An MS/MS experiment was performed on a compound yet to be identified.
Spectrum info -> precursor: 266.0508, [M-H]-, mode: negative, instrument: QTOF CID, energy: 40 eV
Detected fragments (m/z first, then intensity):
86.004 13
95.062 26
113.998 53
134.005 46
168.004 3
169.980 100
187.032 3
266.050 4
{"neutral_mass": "267.0575", "fragments": "134.005 C7HFNO-; 95.062 C5H7N2-; 86.004 C6N-", "formula": "C12H11ClFN3O", "smiles": "Cc1cc(C(=O)Nc2ccc(F)c(Cl)c2)n(C)n1"}
